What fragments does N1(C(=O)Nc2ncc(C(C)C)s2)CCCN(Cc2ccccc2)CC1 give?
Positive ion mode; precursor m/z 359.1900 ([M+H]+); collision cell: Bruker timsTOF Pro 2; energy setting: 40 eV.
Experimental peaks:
191.1550:56 = C12H19N2+
169.0438:100 = C7H9N2OS+
163.1241:4 = C10H15N2+
154.0203:6 = C6H6N2OS+
148.1130:2 = C10H14N+
126.9972:3 = C4H3N2OS+
99.0925:6 = C5H11N2+
91.0548:32 = C7H7+
Ion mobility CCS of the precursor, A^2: 185.8
